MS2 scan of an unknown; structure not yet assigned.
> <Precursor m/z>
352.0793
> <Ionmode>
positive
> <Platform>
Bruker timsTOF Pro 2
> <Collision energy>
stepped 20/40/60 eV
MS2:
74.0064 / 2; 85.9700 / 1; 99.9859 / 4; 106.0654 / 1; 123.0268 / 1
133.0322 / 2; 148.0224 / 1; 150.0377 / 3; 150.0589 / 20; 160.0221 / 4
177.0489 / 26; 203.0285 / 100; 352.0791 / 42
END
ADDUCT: [M+H]+
FORMULA: C15H17N3O3S2
SMILES: CS(=O)(=O)C1(CNC(=O)Nc2cc(-c3ccccc3)ns2)CC1
